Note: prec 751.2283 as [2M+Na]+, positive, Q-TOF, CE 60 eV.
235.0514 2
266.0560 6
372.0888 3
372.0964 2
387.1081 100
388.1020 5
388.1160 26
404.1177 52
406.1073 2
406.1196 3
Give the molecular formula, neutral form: C16H20N4O4S. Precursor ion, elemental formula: C32H40N8NaO8S2+. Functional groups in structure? amide, sulfonamide, benzene ring, pyrazole. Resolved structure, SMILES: CC(C)(NS(=O)(=O)c1cnn2c1OCCC2)C(=O)Nc1ccccc1.
